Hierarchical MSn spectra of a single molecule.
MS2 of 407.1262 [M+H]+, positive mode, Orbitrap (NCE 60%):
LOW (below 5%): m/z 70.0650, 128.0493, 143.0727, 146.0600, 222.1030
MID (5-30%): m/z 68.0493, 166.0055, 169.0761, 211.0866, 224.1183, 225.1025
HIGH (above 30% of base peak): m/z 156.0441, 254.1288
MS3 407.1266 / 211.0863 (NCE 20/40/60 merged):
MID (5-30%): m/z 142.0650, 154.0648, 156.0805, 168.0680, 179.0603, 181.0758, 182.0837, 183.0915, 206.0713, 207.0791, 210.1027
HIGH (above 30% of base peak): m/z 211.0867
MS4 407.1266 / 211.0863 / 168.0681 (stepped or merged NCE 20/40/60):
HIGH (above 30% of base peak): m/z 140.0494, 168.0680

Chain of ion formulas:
C22H20ClN4O2+, minus C9H9ClN2O gives C13H11N2O+, minus C2H3O gives C11H8N2+
1. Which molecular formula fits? C22H19ClN4O2
2. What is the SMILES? CN(C(=O)c1ccc2ncccc2c1)C1CN(Cc2noc3ccc(Cl)cc23)C1
